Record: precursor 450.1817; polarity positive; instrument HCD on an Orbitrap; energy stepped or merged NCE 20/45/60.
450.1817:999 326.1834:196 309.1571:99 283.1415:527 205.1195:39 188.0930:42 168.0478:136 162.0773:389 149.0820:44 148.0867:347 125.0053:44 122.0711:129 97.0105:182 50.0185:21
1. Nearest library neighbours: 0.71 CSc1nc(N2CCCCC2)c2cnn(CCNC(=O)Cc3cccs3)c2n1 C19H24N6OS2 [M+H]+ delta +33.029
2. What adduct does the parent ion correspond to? [M+H]+
3. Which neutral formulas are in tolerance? C21H23N9OS (-0.5 ppm), C11H26F6N7O3P (+1.2 ppm), C12H31N7O7S2 (+4.0 ppm); 100 CHNOPSFCl formulas within 5 ppm
4. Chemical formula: C21H23N9OS
5. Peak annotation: 283.1415 C13H15N8+, 162.0773 C7H8N5+, 148.0867 C8H10N3+
6. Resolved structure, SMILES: c1csc(CC(=O)NCCn2ncc3c(N4CCN(c5ncccn5)CC4)ncnc32)c1
